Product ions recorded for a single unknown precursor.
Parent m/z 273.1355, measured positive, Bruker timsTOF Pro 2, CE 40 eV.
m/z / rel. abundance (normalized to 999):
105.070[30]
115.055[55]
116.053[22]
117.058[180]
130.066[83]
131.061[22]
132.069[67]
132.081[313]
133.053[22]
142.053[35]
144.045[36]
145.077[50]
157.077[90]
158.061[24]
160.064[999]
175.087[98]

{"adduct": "[M+H]+", "formula": "C14H16N4O2", "smiles": "CCc1nc(CNc2cccc3c2CCNC3=O)no1"}
